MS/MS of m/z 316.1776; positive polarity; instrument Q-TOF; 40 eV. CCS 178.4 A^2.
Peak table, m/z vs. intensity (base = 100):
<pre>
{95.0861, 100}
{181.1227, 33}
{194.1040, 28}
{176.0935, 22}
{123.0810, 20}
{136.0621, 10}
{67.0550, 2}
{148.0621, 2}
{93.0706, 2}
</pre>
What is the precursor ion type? [M+H]+. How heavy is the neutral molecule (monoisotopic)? 315.1695. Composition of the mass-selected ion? C16H22N5O2+. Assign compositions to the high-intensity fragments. 194.1040 C8H12N5O+; 181.1227 C11H17O2+; 95.0861 C7H11+. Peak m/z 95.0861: C7H11+. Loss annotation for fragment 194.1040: C8H10O. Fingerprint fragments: 136.0621 = protonated adenine. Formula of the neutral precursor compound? C16H21N5O2. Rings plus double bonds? 9. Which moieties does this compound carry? ester, imidazole, pyrimidine. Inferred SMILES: Nc1ncnc2c1ncn2CCCOC(=O)C1CC2CCC1C2.
